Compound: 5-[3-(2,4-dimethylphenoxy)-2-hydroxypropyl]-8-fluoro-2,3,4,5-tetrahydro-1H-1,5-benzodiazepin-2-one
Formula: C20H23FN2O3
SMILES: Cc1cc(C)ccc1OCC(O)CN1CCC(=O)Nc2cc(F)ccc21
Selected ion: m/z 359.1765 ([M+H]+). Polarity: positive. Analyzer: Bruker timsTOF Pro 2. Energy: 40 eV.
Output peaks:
MZ	rel. int.
105.071	0.15
133.102	0.10
135.082	0.10
137.051	0.27
138.060	0.19
139.067	0.14
147.081	0.12
150.060	0.10
151.068	1.00
153.083	0.84
159.081	0.10
161.097	0.13
164.075	0.15
177.083	0.38
178.091	0.67
193.078	0.09
